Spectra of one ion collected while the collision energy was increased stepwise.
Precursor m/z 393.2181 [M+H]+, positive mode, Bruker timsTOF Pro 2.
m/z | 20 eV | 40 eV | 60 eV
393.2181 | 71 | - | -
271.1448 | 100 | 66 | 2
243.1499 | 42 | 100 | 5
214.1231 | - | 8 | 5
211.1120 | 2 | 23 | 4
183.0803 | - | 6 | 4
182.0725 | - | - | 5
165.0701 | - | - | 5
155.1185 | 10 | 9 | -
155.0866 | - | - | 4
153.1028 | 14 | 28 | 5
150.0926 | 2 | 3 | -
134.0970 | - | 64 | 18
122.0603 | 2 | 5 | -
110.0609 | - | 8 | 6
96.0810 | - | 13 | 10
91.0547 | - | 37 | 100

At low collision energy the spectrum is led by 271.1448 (C16H19N2O2+); at high energy, 91.0547 (C7H7+) takes over.
Fragments: 271.1448 C16H19N2O2+, 243.1499 C15H19N2O+, 211.1120 C15H15O+, 155.1185 C8H15N2O+, 153.1028 C8H13N2O+, 134.0970 C9H12N+, 96.0810 C6H10N+, 91.0547 C7H7+
Formula: C24H28N2O3
Smiles: CCc1ccccc1OC(C(=O)N1CCCC2(CNC(=O)C2)C1)c1ccccc1
